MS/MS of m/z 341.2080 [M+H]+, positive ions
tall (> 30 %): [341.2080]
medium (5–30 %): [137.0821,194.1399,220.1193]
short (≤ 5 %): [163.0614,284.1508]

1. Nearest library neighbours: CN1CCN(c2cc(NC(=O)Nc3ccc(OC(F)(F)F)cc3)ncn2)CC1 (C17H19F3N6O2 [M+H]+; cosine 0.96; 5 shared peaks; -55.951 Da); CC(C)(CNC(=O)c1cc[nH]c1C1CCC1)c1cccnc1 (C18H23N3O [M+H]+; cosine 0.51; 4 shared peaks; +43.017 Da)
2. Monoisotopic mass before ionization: 340.2012
3. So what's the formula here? C18H24N6O
4. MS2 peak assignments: 220.1193 C10H14N5O+, 194.1399 C9H16N5+, 137.0821 C6H9N4+
5. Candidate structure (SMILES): CCc1ccccc1NC(=O)Nc1cc(N2CCN(C)CC2)ncn1
6. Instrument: Orbitrap ID-X
7. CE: NCE 20%
